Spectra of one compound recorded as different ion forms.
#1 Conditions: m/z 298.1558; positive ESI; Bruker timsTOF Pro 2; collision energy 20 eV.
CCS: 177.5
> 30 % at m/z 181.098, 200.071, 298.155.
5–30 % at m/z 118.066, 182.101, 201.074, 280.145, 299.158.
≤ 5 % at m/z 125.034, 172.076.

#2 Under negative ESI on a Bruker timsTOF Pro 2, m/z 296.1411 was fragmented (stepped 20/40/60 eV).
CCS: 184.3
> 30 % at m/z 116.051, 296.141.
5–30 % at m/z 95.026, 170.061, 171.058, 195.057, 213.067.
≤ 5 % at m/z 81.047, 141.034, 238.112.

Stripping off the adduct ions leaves 297.1485 from 298.1558 as [M+H]+, 297.1484 from 296.1411 as [M-H]-.
1. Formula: C17H19N3O2
2. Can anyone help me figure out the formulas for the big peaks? from the [M+H]+ precursor, 280.145 C17H18N3O+; 181.098 C9H13N2O2+; 172.076 C11H10NO+; 125.034 C5H5N2O2+; 118.066 C8H8N+
3. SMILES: C#Cc1cccc(NC(=O)CCc2nc(C(C)(C)C)no2)c1
